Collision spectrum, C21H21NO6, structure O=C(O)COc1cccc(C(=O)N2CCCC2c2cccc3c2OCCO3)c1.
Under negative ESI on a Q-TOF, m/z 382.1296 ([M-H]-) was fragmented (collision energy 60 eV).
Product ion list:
Ion at 93.034, int. 4.1 (C6H5O-); Ion at 108.019, int. 6.0; Ion at 134.036, int. 7.1 (C8H6O2-); Ion at 135.045, int. 4.1 (C8H7O2-); Ion at 136.040, int. 30.1 (C7H6NO2-); Ion at 148.041, int. 6.0 (C8H6NO2-); Ion at 148.055, int. 3.7 (C9H8O2-); Ion at 149.061, int. 100.0 (C9H9O2-); Ion at 161.061, int. 37.6 (C10H9O2-); Ion at 175.076, int. 9.1 (C11H11O2-); Ion at 176.073, int. 12.7 (C10H10NO2-); Ion at 187.077, int. 8.1 (C12H11O2-)
Ion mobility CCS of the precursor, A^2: 197.8
